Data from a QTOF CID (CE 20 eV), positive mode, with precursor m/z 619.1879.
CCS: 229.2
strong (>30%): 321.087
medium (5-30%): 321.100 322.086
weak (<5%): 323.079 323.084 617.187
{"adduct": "[2M+Na]+", "formula": "C13H18N2O4S"}
